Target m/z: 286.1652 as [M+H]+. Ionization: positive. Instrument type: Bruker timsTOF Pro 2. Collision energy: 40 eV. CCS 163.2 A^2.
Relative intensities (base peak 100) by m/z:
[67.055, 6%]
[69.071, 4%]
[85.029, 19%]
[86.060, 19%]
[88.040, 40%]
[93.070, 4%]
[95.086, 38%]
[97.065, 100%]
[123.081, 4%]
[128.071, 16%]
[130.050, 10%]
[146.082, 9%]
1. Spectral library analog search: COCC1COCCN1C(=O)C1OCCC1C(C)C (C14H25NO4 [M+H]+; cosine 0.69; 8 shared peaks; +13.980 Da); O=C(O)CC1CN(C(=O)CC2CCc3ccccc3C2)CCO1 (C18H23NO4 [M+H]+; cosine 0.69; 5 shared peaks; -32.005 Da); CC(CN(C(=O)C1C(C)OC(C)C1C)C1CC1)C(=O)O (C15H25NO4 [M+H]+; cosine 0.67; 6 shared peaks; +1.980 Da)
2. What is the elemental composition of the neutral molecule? C14H23NO5
3. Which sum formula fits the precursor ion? C14H24NO5+
4. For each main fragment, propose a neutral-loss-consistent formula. 97.065 C6H9O+, 95.086 C7H11+, 88.040 C3H6NO2+, 86.060 C4H8NO+, 85.029 C4H5O2+
5. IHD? 4
6. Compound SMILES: C1(C)C(C)OC(C)C1C(=O)N1CCOC(CC(=O)O)C1
